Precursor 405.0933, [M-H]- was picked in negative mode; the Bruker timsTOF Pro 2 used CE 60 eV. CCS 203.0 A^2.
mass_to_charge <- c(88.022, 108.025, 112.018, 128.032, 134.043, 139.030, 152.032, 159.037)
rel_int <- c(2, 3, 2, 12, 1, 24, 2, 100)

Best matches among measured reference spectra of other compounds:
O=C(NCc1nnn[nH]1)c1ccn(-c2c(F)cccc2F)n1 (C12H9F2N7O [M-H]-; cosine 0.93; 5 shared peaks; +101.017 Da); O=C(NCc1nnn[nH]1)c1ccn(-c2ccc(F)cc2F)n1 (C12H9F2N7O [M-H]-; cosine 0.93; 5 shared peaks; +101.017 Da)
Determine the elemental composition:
C19H17ClF2N4O2
Can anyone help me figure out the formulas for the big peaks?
159.037 C9H4FN2-; 139.030 C9H3N2-
Which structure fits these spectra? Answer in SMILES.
O=C(NCCO)c1ccc(NCc2ccn(-c3ccc(F)cc3F)n2)cc1Cl
